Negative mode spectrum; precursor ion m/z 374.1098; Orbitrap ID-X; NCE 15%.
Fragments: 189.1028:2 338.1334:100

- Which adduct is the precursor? [M+Cl]-
- Mass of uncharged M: 339.1405
- Predicted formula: C19H21N3OS
- Label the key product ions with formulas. 338.1334 C19H20N3OS-
- So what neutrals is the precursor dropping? ClH (hydrogen chloride) to 338.1334
- Index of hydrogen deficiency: 11
- Can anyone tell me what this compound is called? N-benzyl-2-{[2-(4-methylphenyl)cyclopropyl]carbonyl}hydrazinecarbothioamide
- Structure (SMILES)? C1C(C(=O)NNC(=S)NCc2ccccc2)C1c1ccc(C)cc1
